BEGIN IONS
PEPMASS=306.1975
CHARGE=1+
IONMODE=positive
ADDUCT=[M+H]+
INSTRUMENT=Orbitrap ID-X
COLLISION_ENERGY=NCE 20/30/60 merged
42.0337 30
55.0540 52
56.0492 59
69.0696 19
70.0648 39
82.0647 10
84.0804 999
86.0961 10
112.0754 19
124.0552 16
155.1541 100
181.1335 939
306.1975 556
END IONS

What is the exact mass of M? 305.1903
Are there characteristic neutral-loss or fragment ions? 70.0648 = pyrrolinium (proline/pyrrolidine immonium)
Write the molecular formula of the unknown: C17H24FN3O
What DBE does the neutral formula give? 7
Compound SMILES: C1CN(C(=O)Nc2cccc(F)c2C)CC1CN1CCCC1
